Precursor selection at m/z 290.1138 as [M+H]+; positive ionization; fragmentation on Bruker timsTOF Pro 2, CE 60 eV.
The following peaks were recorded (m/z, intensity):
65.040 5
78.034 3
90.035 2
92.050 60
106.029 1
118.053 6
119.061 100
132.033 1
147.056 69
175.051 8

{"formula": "C14H15N3O4", "smiles": "Cn1c(=O)[nH]c2ccc(C(=O)N3CCCC3C(=O)O)cc21"}
